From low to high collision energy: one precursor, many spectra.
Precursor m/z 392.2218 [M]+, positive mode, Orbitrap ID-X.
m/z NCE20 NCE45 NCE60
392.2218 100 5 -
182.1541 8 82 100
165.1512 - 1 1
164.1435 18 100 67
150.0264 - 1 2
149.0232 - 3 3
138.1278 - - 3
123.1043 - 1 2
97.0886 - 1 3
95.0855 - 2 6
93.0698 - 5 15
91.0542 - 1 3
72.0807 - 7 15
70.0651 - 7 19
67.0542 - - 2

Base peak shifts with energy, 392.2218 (C25H30NO3+) first, then 182.1541 (C11H20NO+) at the top of the ramp.
Which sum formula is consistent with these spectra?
C25H30NO3+
Compound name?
Trospium
2D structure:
O=C(OC1CC2CCC(C1)[N+]21CCCC1)C(O)(c1ccccc1)c1ccccc1
